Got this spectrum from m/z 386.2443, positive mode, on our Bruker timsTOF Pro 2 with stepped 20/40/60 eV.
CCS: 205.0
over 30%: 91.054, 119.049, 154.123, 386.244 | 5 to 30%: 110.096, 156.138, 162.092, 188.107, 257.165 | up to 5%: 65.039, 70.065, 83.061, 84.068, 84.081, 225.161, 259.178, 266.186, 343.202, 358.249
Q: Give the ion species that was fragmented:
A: [M+H]+
Q: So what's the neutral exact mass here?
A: 385.2365
Q: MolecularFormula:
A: C22H31N3O3
Q: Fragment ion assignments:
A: 257.165 C16H21N2O+; 188.107 C12H14NO+; 162.092 C10H12NO+; 156.138 C9H18NO+; 154.123 C9H16NO+; 119.049 C8H7O+; 110.096 C7H12N+; 91.054 C7H7+
Q: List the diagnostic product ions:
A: 84.081 = tetrahydropyridinium (piperidine type)
Q: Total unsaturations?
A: 9
Q: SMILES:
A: Cc1cccc(C(=O)N2CCN(C3CCCN(C4CCOCC4)C3=O)CC2)c1
